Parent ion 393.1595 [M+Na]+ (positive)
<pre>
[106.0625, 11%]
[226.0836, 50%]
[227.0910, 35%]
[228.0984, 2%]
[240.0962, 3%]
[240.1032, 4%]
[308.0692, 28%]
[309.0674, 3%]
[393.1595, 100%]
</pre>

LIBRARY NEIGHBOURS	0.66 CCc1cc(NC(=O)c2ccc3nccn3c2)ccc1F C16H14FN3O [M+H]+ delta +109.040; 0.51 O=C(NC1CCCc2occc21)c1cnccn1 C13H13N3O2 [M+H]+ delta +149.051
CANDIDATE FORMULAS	C13H25ClF2N6O2 (+1.9 ppm), C21H23FN2O3 (+2.7 ppm), C13H27FN4O5S (+4.5 ppm), C16H29F2O5P (-4.8 ppm); 72 CHNOPSFCl formulas within 10 ppm
FORMULA	C21H23FN2O3
SMILES	O=C(COc1ccccc1C(=O)N1CCCCC1)NCc1ccc(F)cc1
NAME	N-[(4-fluorophenyl)methyl]-2-[2-(piperidine-1-carbonyl)phenoxy]acetamide
INSTRUMENT	Bruker timsTOF Pro 2
COLLISION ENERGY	40 eV
CCS	198.9
